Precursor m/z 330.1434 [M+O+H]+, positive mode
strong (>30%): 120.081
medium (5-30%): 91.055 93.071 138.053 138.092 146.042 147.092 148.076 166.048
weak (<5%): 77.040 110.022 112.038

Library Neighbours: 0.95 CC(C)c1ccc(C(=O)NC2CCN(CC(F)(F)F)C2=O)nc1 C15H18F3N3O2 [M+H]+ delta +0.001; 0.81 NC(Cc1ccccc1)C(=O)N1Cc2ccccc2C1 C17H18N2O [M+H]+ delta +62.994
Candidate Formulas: C11H20N7O2P (-1.3 ppm), C17H19N3O3 (-4.6 ppm), C14H29Cl2NS (+4.6 ppm), C13H23N5S2 (+5.5 ppm), C14H20FN3O4 (-8.2 ppm); 35 CHNOPSFCl formulas within 10 ppm
Formula: C17H19N3O3
Fragments: 148.076 C9H10NO+, 120.081 C8H10N+, 77.040 C6H5+
Diagnostic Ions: 77.040 = phenyl
Smiles: Cc1cc(C)c(N2CCC(NC(=O)c3ccon3)C2=O)c(C)c1
Instrument: Bruker timsTOF Pro 2
Collision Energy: 40 eV
Ccs: 176.2
